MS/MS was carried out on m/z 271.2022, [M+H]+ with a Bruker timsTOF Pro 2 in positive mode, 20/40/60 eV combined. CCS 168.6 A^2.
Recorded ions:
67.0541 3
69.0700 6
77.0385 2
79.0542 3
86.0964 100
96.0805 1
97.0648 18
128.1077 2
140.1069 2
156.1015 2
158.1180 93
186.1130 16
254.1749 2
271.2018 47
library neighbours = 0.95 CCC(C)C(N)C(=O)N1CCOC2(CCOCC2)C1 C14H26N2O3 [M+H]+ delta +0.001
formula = C14H26N2O3
precursor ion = C14H27N2O3+
smiles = CCCCC(N)C(=O)N1CCOC2(CCOCC2)C1
